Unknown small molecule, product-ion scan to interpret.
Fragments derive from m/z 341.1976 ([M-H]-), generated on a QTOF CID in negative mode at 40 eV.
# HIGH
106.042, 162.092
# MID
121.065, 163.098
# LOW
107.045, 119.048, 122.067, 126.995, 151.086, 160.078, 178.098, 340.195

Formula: C19H26N4O2
Smiles: c1(C)c(NC(=O)N2Cc3ccccc3OCC2C)cnn1CCCC
